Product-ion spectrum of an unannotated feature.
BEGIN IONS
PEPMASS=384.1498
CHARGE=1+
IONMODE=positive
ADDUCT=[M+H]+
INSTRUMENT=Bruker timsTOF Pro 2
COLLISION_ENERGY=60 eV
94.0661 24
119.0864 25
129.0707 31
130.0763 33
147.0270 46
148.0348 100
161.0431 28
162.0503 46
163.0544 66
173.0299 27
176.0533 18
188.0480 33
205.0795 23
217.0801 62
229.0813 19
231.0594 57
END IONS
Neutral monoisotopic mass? 383.1416
Report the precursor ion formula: C19H22N5O2S+
What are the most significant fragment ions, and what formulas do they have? 231.0594 C12H11N2OS+, 205.0795 C11H13N2S+, 176.0533 C10H10NS+, 173.0299 C10H7NS+
Assign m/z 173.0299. C10H7NS+
If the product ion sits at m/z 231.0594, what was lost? C7H11N3O
Formula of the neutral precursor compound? C19H21N5O2S
Sum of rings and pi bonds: 12
Present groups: amide, benzene ring, thiazole
SMILES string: Cc1ccc(-c2csc(NC(=O)c3cn(CC4(C)COC4)nn3)n2)cc1C
